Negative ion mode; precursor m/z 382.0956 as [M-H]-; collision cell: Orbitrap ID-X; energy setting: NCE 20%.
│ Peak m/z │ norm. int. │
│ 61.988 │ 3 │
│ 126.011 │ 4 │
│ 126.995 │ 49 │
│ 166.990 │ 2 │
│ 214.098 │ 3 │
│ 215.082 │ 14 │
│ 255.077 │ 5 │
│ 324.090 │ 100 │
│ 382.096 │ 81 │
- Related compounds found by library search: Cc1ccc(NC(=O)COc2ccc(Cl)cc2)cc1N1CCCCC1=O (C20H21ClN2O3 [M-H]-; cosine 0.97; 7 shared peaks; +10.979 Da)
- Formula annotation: C20H18ClN3O3
- Resolved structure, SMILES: CCOc1ccc(-c2cccc(NC(=O)COc3ccc(Cl)cc3)c2)nn1
